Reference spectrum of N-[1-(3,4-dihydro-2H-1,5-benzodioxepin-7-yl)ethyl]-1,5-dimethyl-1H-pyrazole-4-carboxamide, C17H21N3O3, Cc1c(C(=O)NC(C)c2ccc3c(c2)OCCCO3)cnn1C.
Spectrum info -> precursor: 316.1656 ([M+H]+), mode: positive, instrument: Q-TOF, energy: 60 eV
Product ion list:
65.0404 6
77.0381 7
80.0489 7
82.0289 79
91.0547 100
97.0762 54
103.0539 6
115.0553 5
119.0501 24
123.0561 18
149.0598 5
CCS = 181.1
